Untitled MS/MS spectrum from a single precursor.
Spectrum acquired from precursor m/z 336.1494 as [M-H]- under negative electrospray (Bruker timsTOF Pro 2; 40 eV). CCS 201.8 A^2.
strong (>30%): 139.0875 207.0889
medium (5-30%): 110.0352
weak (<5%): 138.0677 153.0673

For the [M-H]- case the neutral comes to 336.1494 + 1.0073 = 337.1567 Da.
Formula: C15H23N5O2S, -1.7 ppm, RDBE 7 (one of 37 candidates at 10 ppm).
Annotated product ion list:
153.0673 C7H9N2O2-, loss of C8H13N3S
139.0875 C7H11N2O-, loss of C8H11N3OS
110.0352 C4H4N3O-, loss of C11H18N2OS
Annotation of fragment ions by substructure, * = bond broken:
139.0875 *N1CC(=O)N(CC2CC2)C1
Result: 3-(cyclopropylmethyl)-4-oxo-N-[5-(pentan-3-yl)-1,3,4-thiadiazol-2-yl]imidazolidine-1-carboxamide | C15H23N5O2S | CCC(CC)c1nnc(NC(=O)N2CC(=O)N(CC3CC3)C2)s1
